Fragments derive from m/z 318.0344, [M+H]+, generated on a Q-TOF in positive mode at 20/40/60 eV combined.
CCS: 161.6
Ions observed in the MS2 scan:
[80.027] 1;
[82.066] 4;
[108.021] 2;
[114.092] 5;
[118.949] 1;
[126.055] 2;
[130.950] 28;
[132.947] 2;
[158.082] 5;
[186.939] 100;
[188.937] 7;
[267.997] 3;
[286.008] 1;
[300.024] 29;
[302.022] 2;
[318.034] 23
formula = C12H16BrNO4
smiles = COC1CC(CO)N(C(=O)c2oc(Br)cc2C)C1
name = [(2S,4S)-1-(5-bromo-3-methylfuran-2-carbonyl)-4-methoxypyrrolidin-2-yl]methanol
